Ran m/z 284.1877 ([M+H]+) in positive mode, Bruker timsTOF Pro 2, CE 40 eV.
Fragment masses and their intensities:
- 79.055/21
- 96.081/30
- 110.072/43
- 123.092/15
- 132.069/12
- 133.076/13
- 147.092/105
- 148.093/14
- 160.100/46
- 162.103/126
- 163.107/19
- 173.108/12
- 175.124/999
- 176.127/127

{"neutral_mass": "283.1797", "precursor_ion": "C16H22N5+", "fragments": "175.124 C11H15N2+, 162.103 C9H12N3+, 147.092 C9H11N2+", "formula": "C16H21N5", "rdbe": "9", "groups": "aniline nitrogen; pyrrolidine; imidazole; pyrimidine", "smiles": "c12[nH]c(C3CCCN3c3cc(C)ncn3)nc1CCCC2"}
